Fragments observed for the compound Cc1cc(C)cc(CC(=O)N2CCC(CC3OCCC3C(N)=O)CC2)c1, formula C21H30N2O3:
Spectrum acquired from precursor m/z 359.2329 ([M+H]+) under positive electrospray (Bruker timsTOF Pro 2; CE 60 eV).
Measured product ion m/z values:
(196.1333 | 5)
(150.1285 | 5)
(119.0860 | 100)
(117.0705 | 5)
(110.0970 | 9)
(104.0624 | 5)
(93.0705 | 9)
(91.0545 | 20)
(82.0659 | 10)
(81.0704 | 7)
(79.0548 | 7)
(77.0388 | 5)
Collision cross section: 192.1
